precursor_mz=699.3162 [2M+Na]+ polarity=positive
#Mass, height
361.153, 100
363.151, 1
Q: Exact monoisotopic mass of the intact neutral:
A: 338.1630
Q: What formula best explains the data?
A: C20H22N2O3
Q: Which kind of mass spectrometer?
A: Bruker timsTOF Pro 2
Q: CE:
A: 20 eV
Q: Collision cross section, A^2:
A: 255.7
